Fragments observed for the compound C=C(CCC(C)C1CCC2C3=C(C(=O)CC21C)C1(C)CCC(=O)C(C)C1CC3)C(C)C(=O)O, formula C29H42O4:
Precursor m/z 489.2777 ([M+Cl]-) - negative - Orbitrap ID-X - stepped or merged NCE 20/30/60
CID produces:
409.3114 [100] 453.3008 [74] 283.1102 [34] 393.2788 [34]
